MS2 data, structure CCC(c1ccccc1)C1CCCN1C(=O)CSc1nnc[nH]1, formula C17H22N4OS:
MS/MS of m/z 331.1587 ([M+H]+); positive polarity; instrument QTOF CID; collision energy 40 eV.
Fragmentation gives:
Tall [30-100%]: [91.054 [C7H7+], 114.012 [C3H4N3S+], 117.070 [C9H9+], 131.086 [C10H11+], 142.007 [C4H4N3OS+]]
Medium [5-30%]: [105.070 [C8H9+], 145.102 [C11H13+], 190.160 [C13H20N+]]
Collision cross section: 177.3
